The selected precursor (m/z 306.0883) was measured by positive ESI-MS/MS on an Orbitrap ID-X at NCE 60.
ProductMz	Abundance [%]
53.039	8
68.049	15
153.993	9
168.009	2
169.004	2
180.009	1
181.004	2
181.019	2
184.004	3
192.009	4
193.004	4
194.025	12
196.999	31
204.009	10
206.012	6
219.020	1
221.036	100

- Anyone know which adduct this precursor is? [M+H]+
- Molecular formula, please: C12H14F3N3OS
- Which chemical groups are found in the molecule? amide, aniline nitrogen, pyrrolidine, thiazole, trifluoromethyl
- SMILES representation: O=C(NC1CC1)C1CCCN1c1ncc(C(F)(F)F)s1
